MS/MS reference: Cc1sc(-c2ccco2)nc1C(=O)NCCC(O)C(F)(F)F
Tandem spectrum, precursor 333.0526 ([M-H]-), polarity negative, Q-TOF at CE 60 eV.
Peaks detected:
* 68.9966 -> 324 CF3-
* 70.9963 -> 999
* 111.0071 -> 172 C3H2F3O-
* 164.0163 -> 134
* 169.0527 -> 46
